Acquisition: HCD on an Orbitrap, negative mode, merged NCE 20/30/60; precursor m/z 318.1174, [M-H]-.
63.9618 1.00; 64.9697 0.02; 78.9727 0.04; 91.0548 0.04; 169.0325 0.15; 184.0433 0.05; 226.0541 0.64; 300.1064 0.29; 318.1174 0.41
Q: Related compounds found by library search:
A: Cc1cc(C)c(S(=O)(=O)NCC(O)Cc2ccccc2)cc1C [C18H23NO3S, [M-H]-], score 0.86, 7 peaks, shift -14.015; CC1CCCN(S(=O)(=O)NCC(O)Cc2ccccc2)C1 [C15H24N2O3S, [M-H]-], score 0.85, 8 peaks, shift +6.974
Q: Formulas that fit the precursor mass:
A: C11H20F3NO6 (+1.3 ppm), C17H21NO3S (+1.4 ppm), C12H24F3NOS2 (-1.5 ppm), C17H19ClFN3 (-1.5 ppm); 19 CHNOPSFCl formulas within 5 ppm
Q: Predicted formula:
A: C17H21NO3S
Q: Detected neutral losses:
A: H2O (water) to 300.1064; C7H8 (toluene) to 226.0541
Q: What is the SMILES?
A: C(O)(CNS(=O)(=O)Cc1cccc(C)c1)Cc1ccccc1
